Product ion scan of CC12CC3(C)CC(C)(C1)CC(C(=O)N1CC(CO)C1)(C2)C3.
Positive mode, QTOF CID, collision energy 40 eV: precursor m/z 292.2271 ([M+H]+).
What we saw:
- Large [above 30% of base peak]: 121.1015 [C9H13+]	177.1643 [C13H21+]	292.2276 [C18H30NO2+]
- Medium [5-30%]: 95.0857	107.0858	119.0861	135.1172 [C10H15+]	175.1486 [C13H19+]	234.1860 [C15H24NO+]
- Small [below 5%]: 81.0701	83.0856	93.0702	105.0703	109.1011	149.1326 [C11H17+]	206.1902 [C14H24N+]
